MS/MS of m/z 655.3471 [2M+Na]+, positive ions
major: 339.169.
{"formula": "C18H24N2O3", "precursor_ion": "C36H48N4NaO6+", "instrument": "Bruker timsTOF Pro 2", "collision_energy": "40 eV", "ccs": "278.7"}
